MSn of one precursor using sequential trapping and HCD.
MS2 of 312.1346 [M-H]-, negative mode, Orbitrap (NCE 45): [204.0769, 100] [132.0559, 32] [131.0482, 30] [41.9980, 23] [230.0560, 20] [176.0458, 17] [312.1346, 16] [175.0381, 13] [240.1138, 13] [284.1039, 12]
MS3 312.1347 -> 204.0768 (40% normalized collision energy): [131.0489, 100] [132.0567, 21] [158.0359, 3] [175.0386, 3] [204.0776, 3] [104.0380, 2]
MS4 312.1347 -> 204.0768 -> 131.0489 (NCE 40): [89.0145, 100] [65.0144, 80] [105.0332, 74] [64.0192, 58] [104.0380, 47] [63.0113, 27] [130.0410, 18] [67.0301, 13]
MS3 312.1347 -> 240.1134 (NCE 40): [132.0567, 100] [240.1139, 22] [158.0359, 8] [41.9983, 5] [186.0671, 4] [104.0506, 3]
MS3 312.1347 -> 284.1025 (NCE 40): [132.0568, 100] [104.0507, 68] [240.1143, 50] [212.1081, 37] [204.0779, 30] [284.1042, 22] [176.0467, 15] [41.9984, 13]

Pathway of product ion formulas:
C17H18N3O3- -(C7H8O)-> C10H10N3O2- -(C3H5O2)-> C7H5N3-
C17H18N3O3- -(C3H4O2)-> C14H14N3O-
C17H18N3O3- -(C2H4)-> C15H14N3O3-
formula	C17H19N3O3
smiles	CCOC(=O)c1cnn2ccc(NC(=O)C3CC=CCC3)cc12
